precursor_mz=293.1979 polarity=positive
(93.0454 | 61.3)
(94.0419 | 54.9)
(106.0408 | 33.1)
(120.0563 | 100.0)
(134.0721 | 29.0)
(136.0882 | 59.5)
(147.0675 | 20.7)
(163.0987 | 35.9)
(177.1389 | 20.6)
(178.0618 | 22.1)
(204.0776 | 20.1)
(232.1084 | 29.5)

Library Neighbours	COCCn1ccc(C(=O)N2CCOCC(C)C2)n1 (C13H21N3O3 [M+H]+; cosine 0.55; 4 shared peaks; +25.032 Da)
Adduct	[M+H]+
Neutral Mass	292.1899
Formula	C15H24N4O2
Precursor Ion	C15H25N4O2+
Fragments	136.0882 C7H10N3+; 120.0563 C6H6N3+; 93.0454 C5H5N2+
Smiles	COC(=O)c1nccc(N2CCN(C)C(C(C)(C)C)C2)n1
Instrument	Bruker timsTOF Pro 2
Collision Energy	60 eV
Ccs	168.8
